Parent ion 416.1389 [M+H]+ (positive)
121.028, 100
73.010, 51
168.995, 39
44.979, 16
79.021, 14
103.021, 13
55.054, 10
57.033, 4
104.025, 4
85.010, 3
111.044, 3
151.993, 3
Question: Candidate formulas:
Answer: C19H21N5O4S (+0.5 ppm), C14H24F2N3O7P (-0.9 ppm), C21H23Cl2N5 (-3.4 ppm); 86 CHNOPSFCl formulas within 5 ppm
Question: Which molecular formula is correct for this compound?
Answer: C19H21N5O4S
Question: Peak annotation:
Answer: 168.995 C7H5O3S+; 103.021 C4H7OS+; 79.021 C2H7OS+; 73.010 C3H5S+; 57.033 C3H5O+; 55.054 C4H7+; 44.979 CHS+
Question: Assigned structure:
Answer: N#Cc1c(N2CCOCC2)n[nH]c1NC(=O)c1ccc(S(=O)(=O)CC2CC2)cc1
Question: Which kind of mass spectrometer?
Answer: Orbitrap ID-X
Question: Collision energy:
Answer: 60% (normalized)
